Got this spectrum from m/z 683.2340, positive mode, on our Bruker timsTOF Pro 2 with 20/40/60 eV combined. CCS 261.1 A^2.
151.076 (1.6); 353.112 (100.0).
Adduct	[2M+Na]+
Formula	C17H18N2O5
Groups	ester; amide; methoxy; benzene ring; pyridine
Smiles	n1cc(C(=O)OC)ccc1C(=O)NCc1ccc(OC)cc1OC
